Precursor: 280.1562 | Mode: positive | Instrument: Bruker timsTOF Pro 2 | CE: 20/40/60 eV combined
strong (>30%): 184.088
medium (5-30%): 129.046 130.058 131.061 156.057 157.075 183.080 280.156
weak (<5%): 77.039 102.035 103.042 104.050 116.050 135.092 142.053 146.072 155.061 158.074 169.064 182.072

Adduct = [M+H-H2O]+
Fragments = 184.088 C11H10N3+; 156.057 C9H6N3+; 131.061 C8H7N2+
Formula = C16H19N5O
Rdbe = 10
Smiles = c1nccnc1C(=O)NCC1CCN(C)C1c1cccnc1
